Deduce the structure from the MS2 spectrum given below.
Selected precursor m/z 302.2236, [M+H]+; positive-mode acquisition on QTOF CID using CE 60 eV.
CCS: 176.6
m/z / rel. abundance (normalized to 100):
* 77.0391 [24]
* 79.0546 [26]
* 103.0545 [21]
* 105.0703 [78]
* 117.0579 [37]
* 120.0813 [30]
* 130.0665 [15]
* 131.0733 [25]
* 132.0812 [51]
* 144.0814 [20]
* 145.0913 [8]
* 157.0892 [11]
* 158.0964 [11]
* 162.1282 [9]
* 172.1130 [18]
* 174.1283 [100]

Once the [M+H]+ adduct is accounted for, M = 302.2236 - 1.0073 = 301.2163 Da.
Note: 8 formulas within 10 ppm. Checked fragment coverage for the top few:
C15H28FN3O2 -0.8 ppm, 8%
C16H32NO2P -2.5 ppm, 5%
C18H27N3O +3.0 ppm, 95%
C8H25F2N9O +4.4 ppm, 12%
C11H24FN9 +8.1 ppm, 74%
Most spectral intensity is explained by C18H27N3O; it sits at +3.0 ppm with RDBE 7.
Top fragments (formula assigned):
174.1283 C12H16N+, loss of C6H12N2O
132.0812 C9H10N+, loss of C9H18N2O
120.0813 C8H10N+, loss of C10H18N2O
117.0579 C8H7N+, loss of C10H21N2O
105.0703 C8H9+, loss of C10H19N3O
Interpreted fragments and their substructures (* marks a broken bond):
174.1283 *Cc1ccc(C)cc1N1CCCC1
120.0813 *NCc1ccc(C)cc1*
117.0579 *NCc1ccc(C)cc1*
105.0703 *Cc1ccc(C)cc1*
Identification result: 3-cyclobutyl-3-methyl-1-{[4-methyl-2-(pyrrolidin-1-yl)phenyl]methyl}urea (C18H27N3O) with SMILES Cc1ccc(CNC(=O)N(C)C2CCC2)c(N2CCCC2)c1.
